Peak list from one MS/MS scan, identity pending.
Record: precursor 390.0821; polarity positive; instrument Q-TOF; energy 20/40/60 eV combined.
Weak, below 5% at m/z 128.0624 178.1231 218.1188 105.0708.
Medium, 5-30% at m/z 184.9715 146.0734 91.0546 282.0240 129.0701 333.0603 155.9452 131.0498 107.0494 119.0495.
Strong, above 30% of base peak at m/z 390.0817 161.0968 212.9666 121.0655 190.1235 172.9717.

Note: [M+H]+ assumed; M = 390.0821 - 1.0073 = 389.0748 Da.
Allowing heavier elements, C18H20BrN3O2 fits at +2.4 ppm (RDBE 10).
Which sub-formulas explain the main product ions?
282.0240 C11H13BrN3O+, loss of C7H8O
212.9666 C7H6BrN2O+, loss of C11H15NO
190.1235 C12H16NO+, loss of C6H5BrN2O
184.9715 C6H6BrN2+, loss of C12H15NO2
172.9717 C5H6BrN2+, loss of C13H15NO2
161.0968 C11H13O+, loss of C7H8BrN3O
146.0734 C8H8N3+, loss of C10H13BrO2
121.0655 C8H9O+, loss of C10H12BrN3O
91.0546 C7H7+, loss of C11H14BrN3O2; benzyl/tropylium
Record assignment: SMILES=COc1ccc(C2CCCN2CC(=O)Nc2ccc(Br)cn2)cc1; formula=C18H20BrN3O2
Positional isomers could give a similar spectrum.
